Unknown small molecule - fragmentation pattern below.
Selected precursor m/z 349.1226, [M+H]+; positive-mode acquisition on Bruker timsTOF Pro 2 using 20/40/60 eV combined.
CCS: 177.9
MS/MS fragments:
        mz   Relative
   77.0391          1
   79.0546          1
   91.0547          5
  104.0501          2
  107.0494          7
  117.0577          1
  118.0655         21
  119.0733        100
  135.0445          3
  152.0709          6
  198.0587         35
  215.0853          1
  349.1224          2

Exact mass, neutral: 348.1144
Formula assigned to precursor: C17H21N2O4S+
Which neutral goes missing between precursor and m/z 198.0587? C8H9NO2
Top-ranked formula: C17H20N2O4S
In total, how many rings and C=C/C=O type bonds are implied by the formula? 9
Q: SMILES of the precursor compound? CC(NC(=O)Cc1ccccc1O)c1ccccc1NS(C)(=O)=O
